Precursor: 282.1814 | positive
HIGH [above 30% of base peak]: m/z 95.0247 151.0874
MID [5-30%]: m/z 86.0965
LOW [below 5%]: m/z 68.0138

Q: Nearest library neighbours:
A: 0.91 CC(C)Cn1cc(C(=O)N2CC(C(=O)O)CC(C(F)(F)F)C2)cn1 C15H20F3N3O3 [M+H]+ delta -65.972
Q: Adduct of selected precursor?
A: [M+H]+
Q: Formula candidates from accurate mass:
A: C14H23N3O3 (+0.6 ppm), C12H25F2N3S (+1.4 ppm), C11H24FN3O4 (-3.4 ppm), C14H26ClF2N (+6.9 ppm); 11 CHNOPSFCl formulas within 10 ppm
Q: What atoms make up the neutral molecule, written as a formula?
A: C14H23N3O3
Q: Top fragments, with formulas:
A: 151.0874 C8H11N2O+; 95.0247 C4H3N2O+; 86.0965 C5H12N+
Q: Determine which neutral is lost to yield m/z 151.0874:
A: C6H13NO2
Q: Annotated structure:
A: CCCC(C)(NC(=O)c1cnn(C(C)(C)C)c1)C(=O)O
Q: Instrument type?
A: Bruker timsTOF Pro 2
Q: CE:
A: stepped 20/40/60 eV
Q: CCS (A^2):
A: 170.8
